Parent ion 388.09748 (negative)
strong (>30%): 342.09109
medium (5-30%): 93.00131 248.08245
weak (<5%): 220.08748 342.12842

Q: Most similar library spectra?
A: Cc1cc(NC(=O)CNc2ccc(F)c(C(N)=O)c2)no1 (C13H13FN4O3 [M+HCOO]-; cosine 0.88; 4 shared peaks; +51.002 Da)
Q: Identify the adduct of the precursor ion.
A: [M+HCOO]-
Q: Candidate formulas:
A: C17H17N3O3S (+0.6 ppm), C16H19ClFNO4 (+1.8 ppm), C14H15F2N3O5 (+3.8 ppm), C13H16F2N5O2P (-4.9 ppm); 39 CHNOPSFCl formulas within 5 ppm
Q: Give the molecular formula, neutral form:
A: C17H17N3O3S
Q: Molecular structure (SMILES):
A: CS(=O)(=O)CC(=O)NCc1ccc(-n2cnc3ccccc32)cc1
Q: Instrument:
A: Orbitrap ID-X
Q: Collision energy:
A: NCE 15%
